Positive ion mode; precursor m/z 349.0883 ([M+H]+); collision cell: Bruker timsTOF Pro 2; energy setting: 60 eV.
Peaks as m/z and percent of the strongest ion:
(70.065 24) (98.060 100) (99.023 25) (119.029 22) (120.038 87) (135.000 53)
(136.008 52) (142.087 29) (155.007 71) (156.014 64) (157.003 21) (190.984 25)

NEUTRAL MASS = 348.0808
PRECURSOR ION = C15H20Cl2FN2O2+
FRAGMENTS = 190.984 C8H6Cl2F+, 156.014 C8H6ClF+, 155.007 C8H5ClF+, 142.087 C7H12NO2+, 120.038 C8H5F+, 119.029 C8H4F+, 98.060 C5H8NO+, 70.065 C4H8N+
DIAGNOSTIC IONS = 70.065 = pyrrolinium (proline/pyrrolidine immonium)
FORMULA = C15H19Cl2FN2O2
RDBE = 6
GROUPS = lactam, alcohol, secondary amine, benzene ring, aryl fluoride, aryl chloride
SMILES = CC(NCC(O)CN1CCCC1=O)c1cc(F)c(Cl)cc1Cl
